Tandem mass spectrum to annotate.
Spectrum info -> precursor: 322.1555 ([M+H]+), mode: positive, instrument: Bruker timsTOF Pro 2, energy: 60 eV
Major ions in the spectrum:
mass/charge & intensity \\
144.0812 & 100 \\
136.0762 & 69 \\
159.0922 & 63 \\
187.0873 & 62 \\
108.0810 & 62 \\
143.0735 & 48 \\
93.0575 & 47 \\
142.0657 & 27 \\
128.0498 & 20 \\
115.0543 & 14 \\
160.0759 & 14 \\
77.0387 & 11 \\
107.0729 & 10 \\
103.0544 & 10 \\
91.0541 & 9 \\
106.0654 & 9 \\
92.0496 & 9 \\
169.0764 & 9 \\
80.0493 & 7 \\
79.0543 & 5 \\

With [M+H]+ as the ion type, we get M = 322.1555 - 1.0073 = 321.1482.
Of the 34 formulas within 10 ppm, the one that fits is C19H19N3O2 (+1.5 ppm, RDBE 12).
Given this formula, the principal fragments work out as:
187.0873 C11H11N2O+, loss of C8H9NO
159.0922 C10H11N2+, loss of C9H9NO2
144.0812 C10H10N+, loss of C9H10N2O2
136.0762 C8H10NO+, loss of C11H10N2O
108.0810 C7H10N+, loss of C12H10N2O2
Taken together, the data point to Cc1cc(C(=O)NCc2c(C)cc(C)[nH]c2=O)c2ccccc2n1 (C19H19N3O2).
